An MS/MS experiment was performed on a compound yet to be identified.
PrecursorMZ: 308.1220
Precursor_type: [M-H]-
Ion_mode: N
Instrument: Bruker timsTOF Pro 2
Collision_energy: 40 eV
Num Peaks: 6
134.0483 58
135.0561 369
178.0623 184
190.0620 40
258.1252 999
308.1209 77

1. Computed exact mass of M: 309.1289
2. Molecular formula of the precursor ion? C15H16F2N3O2-
3. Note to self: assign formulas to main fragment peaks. 258.1252 C14H16N3O2-; 190.0620 C9H8N3O2-; 178.0623 C8H8N3O2-; 135.0561 C7H7N2O-; 134.0483 C7H6N2O-
4. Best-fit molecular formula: C15H17F2N3O2
5. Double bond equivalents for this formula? 8
6. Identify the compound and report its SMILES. O=C(c1cc(=O)[nH]c(C2CC2)n1)N1CCC2C(CC1)C2(F)F
